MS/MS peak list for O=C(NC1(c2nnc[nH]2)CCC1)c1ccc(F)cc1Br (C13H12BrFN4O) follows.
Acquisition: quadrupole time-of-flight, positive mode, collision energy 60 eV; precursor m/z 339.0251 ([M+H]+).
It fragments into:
strong (>30%): 94.022 172.940 200.939
medium (5-30%): 78.034 82.041 95.061 107.048 122.072
